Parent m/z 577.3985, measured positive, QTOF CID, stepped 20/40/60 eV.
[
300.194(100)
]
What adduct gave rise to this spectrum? [2M+Na]+. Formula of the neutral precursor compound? C17H27NO2. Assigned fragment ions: 300.194 C17H27NNaO2+.
